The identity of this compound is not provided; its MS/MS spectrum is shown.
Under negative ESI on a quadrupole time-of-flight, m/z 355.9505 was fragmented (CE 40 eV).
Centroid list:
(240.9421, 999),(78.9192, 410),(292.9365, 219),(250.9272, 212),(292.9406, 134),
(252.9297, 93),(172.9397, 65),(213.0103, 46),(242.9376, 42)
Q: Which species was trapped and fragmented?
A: [M-H]-
Q: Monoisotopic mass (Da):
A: 356.9583
Q: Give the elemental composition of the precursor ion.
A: C12H8BrFN3O2S-
Q: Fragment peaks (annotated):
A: 78.9192 Br-
Q: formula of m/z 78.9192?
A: Br-
Q: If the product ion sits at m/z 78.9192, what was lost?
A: C12H8FN3O2S
Q: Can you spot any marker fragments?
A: 78.9192 = bromide
Q: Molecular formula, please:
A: C12H9BrFN3O2S
Q: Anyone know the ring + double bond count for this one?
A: 9
Q: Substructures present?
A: amide; benzene ring; thiazole; aryl fluoride; aryl bromide
Q: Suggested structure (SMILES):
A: NC(=O)Cc1csc(NC(=O)c2cc(Br)ccc2F)n1
Q: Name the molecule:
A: 5-bromo-N-[4-(carbamoylmethyl)-1,3-thiazol-2-yl]-2-fluorobenzamide
